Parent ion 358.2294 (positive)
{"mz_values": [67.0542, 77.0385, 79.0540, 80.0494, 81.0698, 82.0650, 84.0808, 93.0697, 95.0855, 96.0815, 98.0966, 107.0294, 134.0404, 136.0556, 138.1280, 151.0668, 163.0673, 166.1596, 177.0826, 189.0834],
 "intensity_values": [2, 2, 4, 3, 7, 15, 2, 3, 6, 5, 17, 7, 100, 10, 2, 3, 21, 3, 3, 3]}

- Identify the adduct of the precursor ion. [M+H]+
- What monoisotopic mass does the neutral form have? 357.2216
- Formulas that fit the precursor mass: C21H28FN3O (+1.4 ppm), C13H27N9O3 (-4.4 ppm), C16H28F5N3 (+5.0 ppm), C16H34F2NO3P (-6.5 ppm); 27 CHNOPSFCl formulas within 10 ppm
- Suggest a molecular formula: C21H28FN3O
- Which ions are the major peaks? 163.0673 C9H8FN2+, 134.0404 C8H5FN+, 98.0966 C6H12N+
- Degrees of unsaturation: 9
- Structure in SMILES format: CC(=O)N1CCCCCC1C1CCN(Cc2cc(F)ccc2C#N)CC1
- Instrument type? Bruker timsTOF Pro 2
- Energy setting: 60 eV
- Collision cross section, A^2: 183.6
